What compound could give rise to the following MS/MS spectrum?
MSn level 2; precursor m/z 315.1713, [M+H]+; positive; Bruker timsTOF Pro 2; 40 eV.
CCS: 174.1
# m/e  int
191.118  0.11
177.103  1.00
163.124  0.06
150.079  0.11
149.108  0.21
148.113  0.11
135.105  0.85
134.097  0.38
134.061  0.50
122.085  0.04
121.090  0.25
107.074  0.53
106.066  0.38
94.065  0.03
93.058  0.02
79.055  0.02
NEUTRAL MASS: 314.1630
FRAGMENTS: 177.103 C10H13N2O+; 149.108 C9H13N2+; 135.105 C9H13N+; 134.097 C9H12N+; 134.061 C8H8NO+; 121.090 C8H11N+; 107.074 C7H9N+; 106.066 C7H8N+
FORMULA: C18H22N2O3
RDBE: 9
GROUPS: amide, methoxy, benzene ring, pyridine
SMILES: COc1ccccc1OC(C)CNC(=O)c1ccc(C)nc1C
